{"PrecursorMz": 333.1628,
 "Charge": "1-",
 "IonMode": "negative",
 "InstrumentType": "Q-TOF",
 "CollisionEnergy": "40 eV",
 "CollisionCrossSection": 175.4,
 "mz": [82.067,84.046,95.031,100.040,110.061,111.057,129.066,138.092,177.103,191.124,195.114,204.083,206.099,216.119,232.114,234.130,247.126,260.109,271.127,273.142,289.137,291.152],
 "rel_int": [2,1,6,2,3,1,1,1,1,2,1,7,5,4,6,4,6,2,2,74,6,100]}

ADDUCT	[M-H]-
CANDIDATE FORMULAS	C18H23FN2O3 (+2.4 ppm), C15H27ClF4O (+4.3 ppm), C13H21F3N6O (-8.4 ppm), C16H31O3PS (-9.2 ppm); 40 CHNOPSFCl formulas within 10 ppm
FORMULA	C18H23FN2O3
SMILES	CC(=O)N1CC(O)CC1C(=O)NC1(c2ccc(F)cc2)CCCC1
